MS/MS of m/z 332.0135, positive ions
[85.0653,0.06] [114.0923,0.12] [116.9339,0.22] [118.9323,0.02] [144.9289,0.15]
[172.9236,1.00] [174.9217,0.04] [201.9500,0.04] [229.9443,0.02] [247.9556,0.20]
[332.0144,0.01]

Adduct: [M+H]+
Formula: C12H14BrNO5
Smiles: O=C(O)CN(C(=O)c1coc(Br)c1)C1CCOCC1
Instrument: Bruker timsTOF Pro 2
Collision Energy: 20/40/60 eV combined
Ccs: 163.3
